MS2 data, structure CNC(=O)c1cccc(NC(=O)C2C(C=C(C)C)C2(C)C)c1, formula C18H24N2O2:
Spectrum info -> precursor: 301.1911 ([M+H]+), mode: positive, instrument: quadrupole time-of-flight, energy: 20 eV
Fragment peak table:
[(69.070 248), (123.117 236), (177.066 841), (191.118 162), (233.129 120), (245.129 113), (270.149 491), (301.191 1000)]
